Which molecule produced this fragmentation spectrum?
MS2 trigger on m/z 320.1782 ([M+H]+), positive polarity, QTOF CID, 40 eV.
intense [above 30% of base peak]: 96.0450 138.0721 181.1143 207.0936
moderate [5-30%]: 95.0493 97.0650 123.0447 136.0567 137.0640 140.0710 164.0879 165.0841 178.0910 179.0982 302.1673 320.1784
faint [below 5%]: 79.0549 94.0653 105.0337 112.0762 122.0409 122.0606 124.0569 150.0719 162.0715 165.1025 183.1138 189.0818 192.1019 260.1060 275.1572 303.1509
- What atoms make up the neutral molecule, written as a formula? C17H22FN3O2
- SMILES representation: O=C1CCC(CC(=O)N2CCN(c3ccc(F)cc3)CC2)CN1
